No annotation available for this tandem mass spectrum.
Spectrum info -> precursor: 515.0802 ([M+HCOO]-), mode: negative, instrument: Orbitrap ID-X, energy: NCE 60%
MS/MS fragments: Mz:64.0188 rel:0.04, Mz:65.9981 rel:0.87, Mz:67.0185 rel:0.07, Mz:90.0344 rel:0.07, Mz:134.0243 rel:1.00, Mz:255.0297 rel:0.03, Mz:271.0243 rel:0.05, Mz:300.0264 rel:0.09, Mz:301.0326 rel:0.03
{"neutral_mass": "470.0814", "fragments": "134.0243 C7H4NO2-; 90.0344 C6H4N-; 65.9981 C3NO-", "formula": "C20H12F6N4O3", "groups": "amide, benzene ring, furan, pyrazole, trifluoromethyl", "smiles": "O=C(Nc1cnn(Cc2ccc(C(F)(F)F)cc2C(F)(F)F)c1)c1cc(-c2ccco2)on1", "name": "Ceapin-A7"}
